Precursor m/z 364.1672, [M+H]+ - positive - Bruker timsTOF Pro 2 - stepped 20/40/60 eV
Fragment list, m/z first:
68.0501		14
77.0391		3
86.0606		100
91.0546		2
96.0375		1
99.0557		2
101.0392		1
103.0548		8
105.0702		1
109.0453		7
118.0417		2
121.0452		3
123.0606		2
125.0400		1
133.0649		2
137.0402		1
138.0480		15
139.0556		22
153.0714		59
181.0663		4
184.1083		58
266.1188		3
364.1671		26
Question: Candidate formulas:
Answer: C18H22FN3O4 (+1.3 ppm), C15H26ClF4NO2 (+3.0 ppm), C14H26F4NO3P (+3.5 ppm), C18H25ClF3NO (+6.2 ppm); 66 CHNOPSFCl formulas within 10 ppm
Question: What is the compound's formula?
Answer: C18H22FN3O4
Question: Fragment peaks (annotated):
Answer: 184.1083 C8H14N3O2+, 153.0714 C9H10FO+, 86.0606 C4H8NO+
Question: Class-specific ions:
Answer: 109.0453 = fluorobenzyl; 77.0391 = phenyl
Question: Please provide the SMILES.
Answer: CCc1noc(C2CC(O)CN2C(=O)CCc2cccc(OC)c2F)n1
